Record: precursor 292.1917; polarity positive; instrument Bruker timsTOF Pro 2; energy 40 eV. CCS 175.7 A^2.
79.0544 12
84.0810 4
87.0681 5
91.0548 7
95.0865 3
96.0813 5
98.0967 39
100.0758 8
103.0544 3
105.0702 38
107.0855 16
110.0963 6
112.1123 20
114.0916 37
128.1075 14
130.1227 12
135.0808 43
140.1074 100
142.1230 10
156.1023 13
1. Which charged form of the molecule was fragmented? [M+H]+
2. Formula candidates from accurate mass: C10H25N7OS (+1.0 ppm), C17H25NO3 (+3.4 ppm), C15H22FN5 (-5.2 ppm), C14H29NO3S (-8.2 ppm), C10H22FN7O2 (+8.7 ppm); 10 CHNOPSFCl formulas within 10 ppm
3. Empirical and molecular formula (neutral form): C17H25NO3
4. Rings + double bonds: 6
5. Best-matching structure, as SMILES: Cc1ccc(OCC(=O)N2CC(C)CC(CO)C2)cc1C
